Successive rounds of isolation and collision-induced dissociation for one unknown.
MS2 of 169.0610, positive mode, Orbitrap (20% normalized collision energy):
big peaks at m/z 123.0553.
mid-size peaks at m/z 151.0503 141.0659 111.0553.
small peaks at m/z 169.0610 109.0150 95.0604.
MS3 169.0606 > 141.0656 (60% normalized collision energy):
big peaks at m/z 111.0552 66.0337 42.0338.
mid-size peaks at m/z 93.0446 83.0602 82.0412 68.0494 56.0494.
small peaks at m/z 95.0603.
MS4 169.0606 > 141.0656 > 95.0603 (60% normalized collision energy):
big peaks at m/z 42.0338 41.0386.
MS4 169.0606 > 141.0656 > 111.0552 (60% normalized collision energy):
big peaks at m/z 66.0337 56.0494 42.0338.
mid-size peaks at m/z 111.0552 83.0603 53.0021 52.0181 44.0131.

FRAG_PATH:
C7H9N2O3+ -(CO)-> C6H9N2O2+ -(CH2O2)-> C5H7N2+
C7H9N2O3+ -(CO)-> C6H9N2O2+ -(CH2O)-> C5H7N2O+
Q: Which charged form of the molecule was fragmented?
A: [M+H]+
Q: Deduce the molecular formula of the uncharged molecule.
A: C7H8N2O3
Q: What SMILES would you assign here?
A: Cc1ccc(=O)n(CC(=O)O)n1
